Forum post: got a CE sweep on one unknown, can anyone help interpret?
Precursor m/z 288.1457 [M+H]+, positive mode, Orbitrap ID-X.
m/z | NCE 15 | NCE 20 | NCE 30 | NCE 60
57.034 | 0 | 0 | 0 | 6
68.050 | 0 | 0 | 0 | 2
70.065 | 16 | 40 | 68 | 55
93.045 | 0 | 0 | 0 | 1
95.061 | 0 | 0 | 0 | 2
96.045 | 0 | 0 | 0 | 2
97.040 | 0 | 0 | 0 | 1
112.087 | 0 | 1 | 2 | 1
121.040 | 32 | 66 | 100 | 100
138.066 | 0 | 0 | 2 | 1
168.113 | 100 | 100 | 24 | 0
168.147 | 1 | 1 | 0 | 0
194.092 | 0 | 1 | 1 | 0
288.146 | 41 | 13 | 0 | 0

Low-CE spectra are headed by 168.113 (C8H14N3O+); high-CE spectra are headed by 121.040 (C6H5N2O+).
Question: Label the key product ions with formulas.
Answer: 168.113 C8H14N3O+; 121.040 C6H5N2O+; 70.065 C4H8N+
Question: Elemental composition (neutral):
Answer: C14H17N5O2
Question: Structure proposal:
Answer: C(C)c1nc(C2CCCN2C(=O)Nc2ccncc2)no1
